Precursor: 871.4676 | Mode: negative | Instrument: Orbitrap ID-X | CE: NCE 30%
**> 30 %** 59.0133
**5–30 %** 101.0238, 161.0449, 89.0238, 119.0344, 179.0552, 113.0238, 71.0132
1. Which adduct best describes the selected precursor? [M+HCOO]-
2. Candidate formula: C43H70O15
3. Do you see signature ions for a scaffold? 113.0238 = hexuronic-acid or hexose ring fragment; 59.0133 = acetate or sugar cross-ring ion
4. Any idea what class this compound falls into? Steroids and steroid derivatives / Steroidal glycosides
5. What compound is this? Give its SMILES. CC(=O)OC1C(OC2CCC34CC35CCC3(C)C(C6(C)CCC(C(C)(C)O)O6)C(O)CC3(C)C5CC(OC3OC(CO)C(O)C(O)C3O)C4C2(C)C)OCC(O)C1O
6. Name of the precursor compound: Astragaloside II
7. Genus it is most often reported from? Astragalus
